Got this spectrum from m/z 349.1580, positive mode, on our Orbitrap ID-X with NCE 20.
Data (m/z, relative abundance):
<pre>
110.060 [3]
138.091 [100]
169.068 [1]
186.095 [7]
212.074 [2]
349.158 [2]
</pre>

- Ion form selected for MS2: [M+H]+
- Provide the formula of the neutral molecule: C18H24N2O3S
- Which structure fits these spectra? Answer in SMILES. CCOc1ccccc1NC(=O)NCCC(CCO)c1cccs1
